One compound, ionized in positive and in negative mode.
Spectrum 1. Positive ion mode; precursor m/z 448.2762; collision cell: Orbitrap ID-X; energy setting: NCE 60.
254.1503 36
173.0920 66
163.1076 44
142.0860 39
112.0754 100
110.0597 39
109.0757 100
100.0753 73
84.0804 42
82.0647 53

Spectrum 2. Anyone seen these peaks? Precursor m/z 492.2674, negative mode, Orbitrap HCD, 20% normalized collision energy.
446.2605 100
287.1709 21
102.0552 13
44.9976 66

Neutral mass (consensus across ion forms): 447.2689 from 448.2762 as [M+H]+, 447.2692 from 492.2674 as [M+HCOO]-
Q: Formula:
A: C19H37N5O7
Q: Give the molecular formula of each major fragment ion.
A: from the [M+H]+ precursor, 173.0920 C7H13N2O3+, 112.0754 C6H10NO+, 109.0757 C6H9N2+, 100.0753 C5H10NO+, 82.0647 C5H8N+
Q: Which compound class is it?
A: Carbohydrates and carbohydrate conjugates
Q: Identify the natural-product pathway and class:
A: Carbohydrates / Polyols / Amino cyclitols
Q: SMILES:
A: CNC1C(O)C(OC2C(N)CC(N)C(OC3OC(CN)=CCC3N)C2O)OCC1(C)O
Q: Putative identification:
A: sisomicin
Q: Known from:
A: Micromonospora inyonensis
